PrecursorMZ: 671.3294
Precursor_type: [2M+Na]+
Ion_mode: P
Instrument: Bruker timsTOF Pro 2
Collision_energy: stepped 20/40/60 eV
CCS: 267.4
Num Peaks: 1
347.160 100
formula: C17H20N6O
precursor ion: C34H40N12NaO2+
